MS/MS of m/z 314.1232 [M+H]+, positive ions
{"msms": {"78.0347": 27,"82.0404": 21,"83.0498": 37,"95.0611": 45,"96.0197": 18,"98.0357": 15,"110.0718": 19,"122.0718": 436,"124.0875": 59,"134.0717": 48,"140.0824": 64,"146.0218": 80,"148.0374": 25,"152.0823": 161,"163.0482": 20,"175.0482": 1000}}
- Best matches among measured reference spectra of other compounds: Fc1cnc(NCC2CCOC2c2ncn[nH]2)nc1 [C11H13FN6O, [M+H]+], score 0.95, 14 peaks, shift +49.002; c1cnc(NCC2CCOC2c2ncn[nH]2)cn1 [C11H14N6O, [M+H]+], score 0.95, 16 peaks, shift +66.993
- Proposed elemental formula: C13H14F3N5O
- Assign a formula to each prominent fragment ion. 175.0482 C7H6F3N2+; 152.0823 C7H10N3O+; 146.0218 C6H3F3N+; 140.0824 C6H10N3O+; 134.0717 C7H8N3+; 122.0718 C6H8N3+; 83.0498 C5H7O+
- 2D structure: FC(F)(F)c1ccc(NCC2CCOC2c2ncn[nH]2)nc1
- MS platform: Bruker timsTOF Pro 2
- Collision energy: 40 eV
- Collision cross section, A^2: 166.1
